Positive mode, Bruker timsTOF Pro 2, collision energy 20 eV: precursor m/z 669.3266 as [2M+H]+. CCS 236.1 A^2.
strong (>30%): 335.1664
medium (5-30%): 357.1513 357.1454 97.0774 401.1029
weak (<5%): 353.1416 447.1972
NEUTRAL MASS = 334.1605
FORMULA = C17H20F2N4O
FRAGMENTS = 97.0774 C5H9N2+
SMILES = Cc1c(CNC(=O)N(Cc2ccc(F)cc2F)C2CC2)cnn1C
NAME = 1-cyclopropyl-1-[(2,4-difluorophenyl)methyl]-3-[(1,5-dimethyl-1H-pyrazol-4-yl)methyl]urea
